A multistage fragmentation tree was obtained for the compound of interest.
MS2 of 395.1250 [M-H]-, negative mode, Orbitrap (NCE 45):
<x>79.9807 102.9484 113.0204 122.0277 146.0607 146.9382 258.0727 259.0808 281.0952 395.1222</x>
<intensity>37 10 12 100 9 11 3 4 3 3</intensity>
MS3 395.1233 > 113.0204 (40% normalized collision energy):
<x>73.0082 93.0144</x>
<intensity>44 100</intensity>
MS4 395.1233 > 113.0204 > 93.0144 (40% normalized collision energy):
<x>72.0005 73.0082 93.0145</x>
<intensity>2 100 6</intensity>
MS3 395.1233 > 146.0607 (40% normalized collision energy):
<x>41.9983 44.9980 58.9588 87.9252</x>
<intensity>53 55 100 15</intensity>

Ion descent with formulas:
C19H21F2N2O3S- -(C13H18N2O3S)-> C6H3F2- -(FH)-> C6H2F-
C19H21F2N2O3S- -(C10H13F2NO2S)-> C9H8NO-
Which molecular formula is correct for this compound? C19H22F2N2O3S
Which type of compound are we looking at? Benzene and substituted derivatives / Anilides
Compound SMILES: c1c(F)cc(F)cc1C(=O)Nc1ccc(C(C)CNS(=O)(=O)C(C)C)cc1
